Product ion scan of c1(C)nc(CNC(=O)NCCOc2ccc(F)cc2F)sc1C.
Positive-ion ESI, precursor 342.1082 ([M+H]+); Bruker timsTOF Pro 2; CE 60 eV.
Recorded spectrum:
70.9962: 79
85.0117: 89
86.0196: 416
99.0271: 28
126.0378: 1000 C6H8NS+
